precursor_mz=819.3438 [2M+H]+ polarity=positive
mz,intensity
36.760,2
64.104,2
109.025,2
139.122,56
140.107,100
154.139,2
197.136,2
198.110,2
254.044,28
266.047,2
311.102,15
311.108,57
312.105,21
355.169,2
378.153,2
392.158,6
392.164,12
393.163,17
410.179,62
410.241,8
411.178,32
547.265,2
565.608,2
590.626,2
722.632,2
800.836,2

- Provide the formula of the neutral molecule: C19H27N3O5S
- Write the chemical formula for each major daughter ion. 392.164 C19H26N3O4S+, 140.107 C8H14NO+, 139.122 C8H15N2+
- Report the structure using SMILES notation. c1cc(C(=O)NCC(C)N2CCCCC2=O)ccc1S(=O)(=O)CC(=O)N(C)C
- Instrument: Bruker timsTOF Pro 2
- CE: 60 eV
- Collision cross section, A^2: 267.4
